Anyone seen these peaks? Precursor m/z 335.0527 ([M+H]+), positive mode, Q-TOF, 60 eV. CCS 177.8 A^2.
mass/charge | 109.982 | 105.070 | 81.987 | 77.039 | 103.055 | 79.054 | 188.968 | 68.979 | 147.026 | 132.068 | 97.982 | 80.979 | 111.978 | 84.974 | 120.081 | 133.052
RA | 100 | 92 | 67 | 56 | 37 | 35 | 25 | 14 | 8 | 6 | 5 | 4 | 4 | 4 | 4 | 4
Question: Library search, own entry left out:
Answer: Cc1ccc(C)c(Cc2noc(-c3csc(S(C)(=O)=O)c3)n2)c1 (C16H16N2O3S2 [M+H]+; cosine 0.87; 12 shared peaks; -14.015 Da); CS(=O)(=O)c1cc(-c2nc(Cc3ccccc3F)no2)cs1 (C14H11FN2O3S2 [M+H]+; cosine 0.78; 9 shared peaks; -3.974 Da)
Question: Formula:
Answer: C15H14N2O3S2
Question: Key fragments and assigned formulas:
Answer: 132.068 C8H8N2+, 105.070 C8H9+, 103.055 C8H7+, 81.987 C4H2S+, 80.979 C4HS+, 79.054 C6H7+, 77.039 C6H5+
Question: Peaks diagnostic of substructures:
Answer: 77.039 = phenyl
Question: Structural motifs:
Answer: sulfone; benzene ring; thiophene
Question: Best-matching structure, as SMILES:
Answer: Cc1ccccc1Cc1noc(-c2csc(S(C)(=O)=O)c2)n1
